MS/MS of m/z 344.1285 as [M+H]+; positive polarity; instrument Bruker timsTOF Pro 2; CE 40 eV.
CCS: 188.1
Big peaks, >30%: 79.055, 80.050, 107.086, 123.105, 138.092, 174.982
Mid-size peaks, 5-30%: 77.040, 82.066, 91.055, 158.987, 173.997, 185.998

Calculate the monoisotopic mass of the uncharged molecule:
343.1202
PRECURSOR_FORMULA:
C14H22N3O5S+
What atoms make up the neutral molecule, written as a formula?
C14H21N3O5S
Write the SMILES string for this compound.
O(CC)C(=O)c1cn[nH]c1S(=O)(=O)N1CCC2CCC(O)C1C2
